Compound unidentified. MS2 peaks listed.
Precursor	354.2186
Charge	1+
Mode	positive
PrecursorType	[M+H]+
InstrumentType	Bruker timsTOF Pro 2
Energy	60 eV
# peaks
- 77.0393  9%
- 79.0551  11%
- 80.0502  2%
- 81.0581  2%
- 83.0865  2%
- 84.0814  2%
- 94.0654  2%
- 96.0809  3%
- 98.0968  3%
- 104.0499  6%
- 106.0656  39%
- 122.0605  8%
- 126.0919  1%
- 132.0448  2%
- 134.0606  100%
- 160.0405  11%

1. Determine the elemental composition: C21H27N3O2
2. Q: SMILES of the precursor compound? c1cc(NC(=O)c2[nH]c(C)cc2C)c(C)cc1C(=O)N1CCCC(C)C1
